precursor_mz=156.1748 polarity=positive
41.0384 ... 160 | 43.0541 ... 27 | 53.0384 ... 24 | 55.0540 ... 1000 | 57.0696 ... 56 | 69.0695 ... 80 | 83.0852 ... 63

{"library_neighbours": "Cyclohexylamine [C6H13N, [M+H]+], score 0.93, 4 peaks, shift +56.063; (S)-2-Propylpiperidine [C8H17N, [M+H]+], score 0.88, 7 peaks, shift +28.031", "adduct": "[M+H]+", "formula": "C10H21N", "fragments": "69.0695 C5H9+, 55.0540 C4H7+, 41.0384 C3H5+", "rdbe": "1", "groups": "primary amine", "smiles": "CC1CCC(C(C)C)C(N)C1", "instrument": "Orbitrap ID-X", "collision_energy": "60% (normalized)"}
